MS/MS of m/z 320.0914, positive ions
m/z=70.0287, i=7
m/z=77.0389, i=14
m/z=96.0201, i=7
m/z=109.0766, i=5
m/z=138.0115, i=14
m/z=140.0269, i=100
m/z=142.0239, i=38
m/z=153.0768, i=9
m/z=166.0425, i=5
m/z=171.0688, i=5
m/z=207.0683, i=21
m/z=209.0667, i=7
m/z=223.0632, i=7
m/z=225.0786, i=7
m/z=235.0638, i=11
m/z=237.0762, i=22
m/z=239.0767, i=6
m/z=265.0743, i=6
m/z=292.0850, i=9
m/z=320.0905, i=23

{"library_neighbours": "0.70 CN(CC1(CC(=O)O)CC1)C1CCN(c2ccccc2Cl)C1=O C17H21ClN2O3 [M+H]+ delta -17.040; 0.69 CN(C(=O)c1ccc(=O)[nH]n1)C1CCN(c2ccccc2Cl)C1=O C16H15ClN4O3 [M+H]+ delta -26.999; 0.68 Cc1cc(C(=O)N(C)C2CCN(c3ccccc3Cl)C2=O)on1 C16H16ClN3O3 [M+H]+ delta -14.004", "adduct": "[M+H]+", "formula": "C14H14ClN5O2", "precursor_ion": "C14H15ClN5O2+", "fragments": "237.0762 C13H9N4O+, 207.0683 C11H12ClN2+, 140.0269 C7H7ClN+, 138.0115 C7H5ClN+, 77.0389 C6H5+", "groups": "amide, lactam, benzene ring, aryl chloride", "smiles": "C1(N(C)C(=O)c2c[nH]nn2)CCN(c2ccccc2Cl)C1=O", "name": "N-[1-(2-chlorophenyl)-2-oxopyrrolidin-3-yl]-N-methyl-1H-1,2,3-triazole-4-carboxamide", "instrument": "Bruker timsTOF Pro 2", "collision_energy": "stepped 20/40/60 eV", "ccs": "169.5"}
